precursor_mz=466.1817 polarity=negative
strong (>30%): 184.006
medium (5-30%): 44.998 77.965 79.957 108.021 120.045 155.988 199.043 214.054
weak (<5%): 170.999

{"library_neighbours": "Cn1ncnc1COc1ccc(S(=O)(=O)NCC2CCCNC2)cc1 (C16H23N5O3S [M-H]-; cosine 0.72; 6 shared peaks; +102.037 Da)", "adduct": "[M+HCOO]-", "neutral_mass": "421.1835", "candidate_formulas": "C21H28FN3O3S (-0.1 ppm), C22H32NO3PS (-1.3 ppm), C12H27F3N7O4P (+4.9 ppm); 65 CHNOPSFCl formulas within 5 ppm", "formula": "C21H28FN3O3S", "smiles": "c1cc(S(=O)(=O)NCCN2CCN(c3ccc(F)cc3)CC2)ccc1OCCC", "instrument": "Orbitrap ID-X", "collision_energy": "NCE 60%"}
